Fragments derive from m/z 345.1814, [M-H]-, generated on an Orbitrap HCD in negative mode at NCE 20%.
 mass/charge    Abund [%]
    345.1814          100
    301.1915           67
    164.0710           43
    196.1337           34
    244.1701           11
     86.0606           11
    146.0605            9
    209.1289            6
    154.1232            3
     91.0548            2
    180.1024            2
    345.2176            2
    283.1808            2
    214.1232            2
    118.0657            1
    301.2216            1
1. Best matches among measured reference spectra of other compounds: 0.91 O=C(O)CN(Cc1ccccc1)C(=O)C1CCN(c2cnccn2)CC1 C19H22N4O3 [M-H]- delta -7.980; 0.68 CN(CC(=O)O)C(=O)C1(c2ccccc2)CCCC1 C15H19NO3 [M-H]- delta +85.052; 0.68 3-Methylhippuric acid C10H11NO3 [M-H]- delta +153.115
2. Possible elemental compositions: C14H27ClN6O2 (+0.8 ppm), C17H28F2N2OS (-1.1 ppm), C19H26N2O4 (-1.7 ppm), C20H27FN2S (+2.2 ppm), C19H32ClFS (-3.0 ppm); 20 CHNOPSFCl formulas within 5 ppm
3. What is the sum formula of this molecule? C19H26N2O4
4. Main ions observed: 301.1915 C18H25N2O2-, 196.1337 C11H18NO2-, 164.0710 C9H10NO2-
5. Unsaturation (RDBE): 8
6. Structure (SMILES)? CC(C)C(=O)N1CCC(C(=O)N(CC(=O)O)Cc2ccccc2)CC1
